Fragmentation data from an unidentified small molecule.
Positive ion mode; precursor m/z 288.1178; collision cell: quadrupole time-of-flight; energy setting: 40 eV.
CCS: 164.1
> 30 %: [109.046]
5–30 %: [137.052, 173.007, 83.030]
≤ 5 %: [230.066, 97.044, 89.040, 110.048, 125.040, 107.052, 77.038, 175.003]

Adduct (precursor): [M+NH4]+. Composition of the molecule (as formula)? C12H15FN2O2S. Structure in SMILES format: CCC(CC#N)NS(=O)(=O)c1c(C)cccc1F.
